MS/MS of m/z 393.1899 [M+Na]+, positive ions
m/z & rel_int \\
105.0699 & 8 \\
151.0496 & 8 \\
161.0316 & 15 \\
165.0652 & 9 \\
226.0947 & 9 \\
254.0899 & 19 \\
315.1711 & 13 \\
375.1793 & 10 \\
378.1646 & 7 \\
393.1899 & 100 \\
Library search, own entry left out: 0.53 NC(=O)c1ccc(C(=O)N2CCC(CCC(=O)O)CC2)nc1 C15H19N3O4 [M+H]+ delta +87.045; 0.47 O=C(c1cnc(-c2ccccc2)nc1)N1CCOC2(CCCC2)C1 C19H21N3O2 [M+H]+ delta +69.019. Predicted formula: C20H26N4O3. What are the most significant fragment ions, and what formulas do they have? 375.1793 C20H24N4NaO2+; 254.0899 C12H13N3NaO2+; 161.0316 C6H6N2NaO2+. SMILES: Cc1c(NC(=O)CNC(=O)C2CCCCC2)c(=O)n(-c2ccccc2)n1C. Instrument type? Orbitrap ID-X. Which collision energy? NCE 45%.
